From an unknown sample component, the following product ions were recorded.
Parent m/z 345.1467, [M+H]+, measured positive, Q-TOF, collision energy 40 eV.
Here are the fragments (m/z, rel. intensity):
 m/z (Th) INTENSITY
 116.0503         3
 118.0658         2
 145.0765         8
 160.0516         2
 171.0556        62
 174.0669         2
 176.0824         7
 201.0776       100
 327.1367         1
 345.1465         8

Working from [M+H]+: M = 345.1467 - 1.0073 = 344.1394 Da.
Of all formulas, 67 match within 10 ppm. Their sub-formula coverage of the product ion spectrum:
C16H17FN6O2 -0.8 ppm, 100%
C11H18ClFN10 +1.7 ppm, 99%
C17H21N4O2P -2.3 ppm, 100%
C19H16N6O +2.5 ppm, 100%
C18H21ClN4O -2.8 ppm, 100%
Tied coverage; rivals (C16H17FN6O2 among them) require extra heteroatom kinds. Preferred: C19H16N6O, +2.5 ppm, RDBE 15.
Fragments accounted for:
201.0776 C10H9N4O+, loss of C9H8N2
171.0556 C10H7N2O+, loss of C9H10N4
145.0765 C9H9N2+, loss of C10H8N4O
Bond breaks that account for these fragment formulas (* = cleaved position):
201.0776 *C(=O)Nc1ccc(-c2nncn2C)cc1
171.0556 *C(=O)c1ccn(-c2ccccc2)n1
145.0765 *c1ccn(-c2ccccc2)n1
All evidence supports C19H16N6O with the connectivity c1cc(NC(=O)c2ccn(-c3ccccc3)n2)ccc1-c1nncn1C.
